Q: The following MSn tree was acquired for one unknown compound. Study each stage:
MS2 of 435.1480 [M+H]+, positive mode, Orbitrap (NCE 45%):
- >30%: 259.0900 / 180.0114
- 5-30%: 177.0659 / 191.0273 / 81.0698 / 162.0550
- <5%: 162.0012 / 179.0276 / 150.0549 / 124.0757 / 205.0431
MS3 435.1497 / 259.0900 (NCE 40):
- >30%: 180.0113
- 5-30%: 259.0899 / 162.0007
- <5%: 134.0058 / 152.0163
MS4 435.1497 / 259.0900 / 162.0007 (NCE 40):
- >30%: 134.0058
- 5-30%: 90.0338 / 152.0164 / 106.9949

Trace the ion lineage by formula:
C23H23N4O3S+, minus C9H8N2O2 gives C14H15N2OS+, minus C6H11N gives C8H4NOS+
1. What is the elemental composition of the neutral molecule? C23H22N4O3S
2. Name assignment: 3-{[1-(1,3-benzothiazole-2-carbonyl)piperidin-4-yl]methyl}-7-methoxy-3,4-dihydroquinazolin-4-one
3. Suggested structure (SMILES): n1cn(CC2CCN(C(=O)c3nc4ccccc4s3)CC2)c(=O)c2ccc(OC)cc12
